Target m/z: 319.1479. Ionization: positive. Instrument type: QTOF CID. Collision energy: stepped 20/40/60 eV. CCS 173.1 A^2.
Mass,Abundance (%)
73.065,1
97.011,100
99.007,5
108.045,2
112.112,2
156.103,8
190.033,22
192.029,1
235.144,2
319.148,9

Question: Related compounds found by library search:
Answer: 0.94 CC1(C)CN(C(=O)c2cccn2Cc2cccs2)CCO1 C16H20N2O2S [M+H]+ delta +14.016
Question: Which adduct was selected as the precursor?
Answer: [M+H]+
Question: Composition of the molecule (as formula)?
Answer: C17H22N2O2S
Question: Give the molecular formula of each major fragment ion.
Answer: 190.033 C10H8NOS+; 156.103 C8H14NO2+; 97.011 C5H5S+
Question: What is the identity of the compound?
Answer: 2,2,6-trimethyl-4-{1-[(thiophen-2-yl)methyl]-1H-pyrrole-2-carbonyl}morpholine
Question: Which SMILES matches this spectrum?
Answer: O1C(C)CN(C(=O)c2cccn2Cc2cccs2)CC1(C)C
